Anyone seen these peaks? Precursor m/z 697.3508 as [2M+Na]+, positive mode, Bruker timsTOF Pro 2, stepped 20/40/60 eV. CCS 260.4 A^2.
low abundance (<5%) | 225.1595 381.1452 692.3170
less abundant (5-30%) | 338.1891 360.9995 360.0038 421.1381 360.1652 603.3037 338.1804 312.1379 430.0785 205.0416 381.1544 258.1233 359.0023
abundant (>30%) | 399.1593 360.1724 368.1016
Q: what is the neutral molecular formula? C17H24FN3O3. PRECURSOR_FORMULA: C34H48F2N6NaO6+. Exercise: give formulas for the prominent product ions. 258.1233 C14H16N3O2+, 225.1595 C12H21N2O2+. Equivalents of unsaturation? 7. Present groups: urea; pyridine; piperidine; aryl fluoride. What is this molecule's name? N-(4,4-dimethyloxolan-3-yl)-4-[(3-fluoropyridin-2-yl)oxy]piperidine-1-carboxamide. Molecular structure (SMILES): CC1(C)COCC1NC(=O)N1CCC(Oc2ncccc2F)CC1.
